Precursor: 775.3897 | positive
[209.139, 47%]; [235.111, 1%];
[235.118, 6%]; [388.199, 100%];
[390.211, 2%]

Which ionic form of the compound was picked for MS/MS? [2M+H]+. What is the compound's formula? C19H25N5O4. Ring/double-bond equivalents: 10. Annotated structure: COc1ccc(NC(=O)NC2CCCN(c3cc(C)nn3C)C2=O)cc1OC. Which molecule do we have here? 3-(3,4-dimethoxyphenyl)-1-[1-(1,3-dimethyl-1H-pyrazol-5-yl)-2-oxopiperidin-3-yl]urea. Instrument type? Bruker timsTOF Pro 2. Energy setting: 40 eV. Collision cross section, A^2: 267.1.
